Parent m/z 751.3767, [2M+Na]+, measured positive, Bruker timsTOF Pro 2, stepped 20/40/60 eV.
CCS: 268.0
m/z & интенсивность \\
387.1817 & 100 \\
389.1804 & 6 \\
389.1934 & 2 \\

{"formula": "C18H28N4O2S", "smiles": "Cc1nc(C)c(C(C)NC(=O)C2CCCN(C(=O)N3CCCC3)C2)s1"}
